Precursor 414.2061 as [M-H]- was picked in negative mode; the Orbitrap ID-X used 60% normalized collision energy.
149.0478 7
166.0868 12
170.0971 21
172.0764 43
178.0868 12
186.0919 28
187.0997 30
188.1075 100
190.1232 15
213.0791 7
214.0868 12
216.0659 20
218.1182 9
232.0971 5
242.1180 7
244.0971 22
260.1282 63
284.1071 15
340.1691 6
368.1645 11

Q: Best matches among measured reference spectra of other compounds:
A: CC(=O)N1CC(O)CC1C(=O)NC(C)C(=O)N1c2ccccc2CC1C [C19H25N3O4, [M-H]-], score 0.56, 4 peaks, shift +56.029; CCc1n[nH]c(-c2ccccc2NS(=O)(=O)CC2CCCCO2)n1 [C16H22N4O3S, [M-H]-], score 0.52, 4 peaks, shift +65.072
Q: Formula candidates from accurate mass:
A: C22H30ClN5O (-1.2 ppm), C27H29NO3 (-3.3 ppm), C16H34FN3O6S (-4.5 ppm); 42 CHNOPSFCl formulas within 5 ppm
Q: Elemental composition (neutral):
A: C27H29NO3
Q: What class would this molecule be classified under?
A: Quinolines and derivatives / Phenylquinolines
Q: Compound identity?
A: ITD-1
Q: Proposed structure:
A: CCOC(=O)C1=C(C)NC2=C(C(=O)CC(C)(C)C2)C1c1ccc(-c2ccccc2)cc1
